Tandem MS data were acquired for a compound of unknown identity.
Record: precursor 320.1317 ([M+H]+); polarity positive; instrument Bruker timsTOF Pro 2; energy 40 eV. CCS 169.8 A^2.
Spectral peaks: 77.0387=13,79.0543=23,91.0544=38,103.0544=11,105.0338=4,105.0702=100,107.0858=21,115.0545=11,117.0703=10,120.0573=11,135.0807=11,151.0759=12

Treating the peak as [M+H]+ leaves a neutral of 320.1317 - 1.0073 = 319.1244 Da.
41 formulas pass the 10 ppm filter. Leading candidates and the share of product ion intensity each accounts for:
C17H21NO3S +0.7 ppm, 100%
C12H16F3N5O2 -3.7 ppm, 100%
C11H22N5O2PS +3.9 ppm, 100%
C17H18FNO4 +7.6 ppm, 100%
Candidates C17H21NO3S and C12H16F3N5O2 explain the spectrum equally; C17H21NO3S is correct (+0.7 ppm, RDBE 8).
The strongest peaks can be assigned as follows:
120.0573 C8H8O+, loss of C9H14NO2S
107.0858 C8H11+, loss of C9H11NO3S
105.0702 C8H9+, loss of C9H13NO3S
103.0544 C8H7+, loss of C9H15NO3S
91.0544 C7H7+, loss of C10H15NO3S; benzyl/tropylium
79.0543 C6H7+, loss of C11H15NO3S
77.0387 C6H5+, loss of C11H17NO3S; phenyl
Final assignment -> 4-methoxy-2,3-dimethyl-N-(2-phenylethyl)benzene-1-sulfonamide, C17H21NO3S, COc1ccc(S(=O)(=O)NCCc2ccccc2)c(C)c1C
